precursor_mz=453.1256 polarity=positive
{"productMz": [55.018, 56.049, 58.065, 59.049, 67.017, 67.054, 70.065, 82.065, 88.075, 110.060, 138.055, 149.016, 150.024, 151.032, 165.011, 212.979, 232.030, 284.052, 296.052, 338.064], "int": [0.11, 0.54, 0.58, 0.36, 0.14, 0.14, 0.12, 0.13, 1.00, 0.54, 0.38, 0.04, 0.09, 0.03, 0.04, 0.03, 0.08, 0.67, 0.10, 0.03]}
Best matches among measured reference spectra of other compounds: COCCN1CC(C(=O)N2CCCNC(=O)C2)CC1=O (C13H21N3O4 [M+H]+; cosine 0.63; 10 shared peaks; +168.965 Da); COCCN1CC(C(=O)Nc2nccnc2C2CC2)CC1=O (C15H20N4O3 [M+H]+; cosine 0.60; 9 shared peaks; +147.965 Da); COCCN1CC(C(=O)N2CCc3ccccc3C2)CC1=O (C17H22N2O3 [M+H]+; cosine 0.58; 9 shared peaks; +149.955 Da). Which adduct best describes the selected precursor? [M+H]+. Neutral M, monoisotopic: 452.1188. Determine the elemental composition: C19H24N4O5S2. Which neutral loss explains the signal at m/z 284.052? C8H11NO3. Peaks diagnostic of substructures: 70.065 = pyrrolinium (proline/pyrrolidine immonium). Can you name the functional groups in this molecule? amide; lactam; methoxy; sulfonamide; benzene ring; pyrrolidine; thiazole. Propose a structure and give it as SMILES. COCCN1CC(C(=O)Nc2nc3ccc(S(=O)(=O)N4CCCC4)cc3s2)CC1=O. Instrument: Orbitrap ID-X. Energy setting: 60% (normalized).
